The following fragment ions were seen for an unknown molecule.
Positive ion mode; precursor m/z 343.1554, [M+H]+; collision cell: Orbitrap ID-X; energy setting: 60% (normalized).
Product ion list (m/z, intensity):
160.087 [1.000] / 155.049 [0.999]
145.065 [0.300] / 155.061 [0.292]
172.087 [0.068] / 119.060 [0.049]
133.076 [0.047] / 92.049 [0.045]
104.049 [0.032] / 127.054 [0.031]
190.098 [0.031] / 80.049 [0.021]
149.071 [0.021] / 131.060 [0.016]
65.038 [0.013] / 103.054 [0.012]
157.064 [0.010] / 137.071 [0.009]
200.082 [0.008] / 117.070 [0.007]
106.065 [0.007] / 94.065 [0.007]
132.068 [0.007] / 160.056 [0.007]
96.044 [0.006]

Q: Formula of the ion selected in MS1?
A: C21H19N4O+
Q: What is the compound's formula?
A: C21H18N4O
Q: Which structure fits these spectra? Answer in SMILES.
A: c1ccc2c(C(=O)N3CCc4c(cnc5cc(C)nn45)C3)cccc2c1
